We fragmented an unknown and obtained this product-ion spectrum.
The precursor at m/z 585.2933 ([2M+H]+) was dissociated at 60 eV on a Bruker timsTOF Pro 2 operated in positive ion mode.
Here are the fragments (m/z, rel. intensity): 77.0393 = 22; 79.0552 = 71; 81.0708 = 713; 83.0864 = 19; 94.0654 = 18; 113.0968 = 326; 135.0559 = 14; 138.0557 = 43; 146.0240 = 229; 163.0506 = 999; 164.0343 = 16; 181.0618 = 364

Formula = C15H20N2O4
Smiles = COC1CCCCC1OC(=O)c1cccc(NC(N)=O)c1
